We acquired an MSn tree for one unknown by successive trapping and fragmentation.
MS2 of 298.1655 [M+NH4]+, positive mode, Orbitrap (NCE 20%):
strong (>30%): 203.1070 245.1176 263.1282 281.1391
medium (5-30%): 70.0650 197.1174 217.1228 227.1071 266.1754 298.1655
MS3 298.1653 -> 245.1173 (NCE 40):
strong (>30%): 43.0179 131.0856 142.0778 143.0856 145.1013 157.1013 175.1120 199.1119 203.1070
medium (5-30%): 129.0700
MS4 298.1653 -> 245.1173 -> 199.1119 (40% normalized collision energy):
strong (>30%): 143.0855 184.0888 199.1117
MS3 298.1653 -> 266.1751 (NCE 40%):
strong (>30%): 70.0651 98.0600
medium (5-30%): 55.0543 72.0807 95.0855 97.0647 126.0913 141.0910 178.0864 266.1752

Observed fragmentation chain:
C15H24NO5+ -(H7NO2)-> C15H17O3+ -(CH2O2)-> C14H15O+
C15H24NO5+ -(O2)-> C15H24NO3+
Q: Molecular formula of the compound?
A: C15H20O5
Q: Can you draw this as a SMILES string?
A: C=C1C(=O)OC2C1CCC(C)C1(CCC(=O)O1)C2(C)O
Q: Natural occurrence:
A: Ambrosia tenuifolia, Ambrosia confertiflora, Ambrosia cordifolia and others
